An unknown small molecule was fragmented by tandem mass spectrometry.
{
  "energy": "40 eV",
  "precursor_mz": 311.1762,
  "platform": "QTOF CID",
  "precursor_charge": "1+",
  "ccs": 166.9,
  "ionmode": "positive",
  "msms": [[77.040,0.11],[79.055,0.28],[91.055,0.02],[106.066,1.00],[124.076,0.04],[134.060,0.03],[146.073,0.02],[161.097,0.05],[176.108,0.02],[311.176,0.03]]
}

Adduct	[M+H]+
Formula	C19H22N2O2
Smiles	CCc1cccc(C(=O)N2CCc3ccc(OC)cc3CC2)n1
